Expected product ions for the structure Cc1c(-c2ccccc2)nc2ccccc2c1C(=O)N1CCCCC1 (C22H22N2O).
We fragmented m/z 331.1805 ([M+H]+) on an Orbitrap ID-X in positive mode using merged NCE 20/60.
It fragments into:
331.1804 100 C22H23N2O+
220.1121 50 C16H14N+
217.0887 13 C16H11N+
218.0965 13 C16H12N+
246.0914 8 C17H12NO+
205.0887 2 C15H11N+
